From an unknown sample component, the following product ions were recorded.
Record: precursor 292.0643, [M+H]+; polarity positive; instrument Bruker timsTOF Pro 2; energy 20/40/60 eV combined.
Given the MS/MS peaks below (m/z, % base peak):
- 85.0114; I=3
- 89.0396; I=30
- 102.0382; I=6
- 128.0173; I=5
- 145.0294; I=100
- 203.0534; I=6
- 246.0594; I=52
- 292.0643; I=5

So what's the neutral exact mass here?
291.0565
Proposed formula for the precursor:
C14H14NO4S+
Fragment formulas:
246.0594 C13H12NO2S+; 145.0294 C9H5O2+; 128.0173 C5H6NOS+; 102.0382 C4H8NS+; 89.0396 C7H5+
Note: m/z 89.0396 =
C7H5+
Losses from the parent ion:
CH2O2 (formic acid (or H2O + CO)) to 246.0594
Which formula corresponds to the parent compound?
C14H13NO4S
Unsaturation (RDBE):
9
Substructure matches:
carboxylic acid; amide; thioether; benzene ring; furan
Assigned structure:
O=C(NC1(C(=O)O)CCSC1)c1cc2ccccc2o1
Compound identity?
3-(1-benzofuran-2-amido)thiolane-3-carboxylic acid
